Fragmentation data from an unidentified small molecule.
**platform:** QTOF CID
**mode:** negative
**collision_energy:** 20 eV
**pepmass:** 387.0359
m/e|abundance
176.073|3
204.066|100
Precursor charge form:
[M-H]-
Provide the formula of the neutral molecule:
C18H17BrN2O3
Translate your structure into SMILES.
COc1ccccc1NC(=O)C1CC(=O)N(c2ccccc2Br)C1
